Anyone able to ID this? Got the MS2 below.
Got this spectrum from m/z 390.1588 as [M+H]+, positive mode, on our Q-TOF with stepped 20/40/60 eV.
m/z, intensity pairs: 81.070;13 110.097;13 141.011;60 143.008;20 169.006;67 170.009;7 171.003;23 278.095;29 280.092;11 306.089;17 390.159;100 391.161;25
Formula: C20H24ClN3O3
Smiles: CC(C)c1noc(C23CCCC2CN(Cc2ccc(C(=O)O)c(Cl)c2)C3)n1
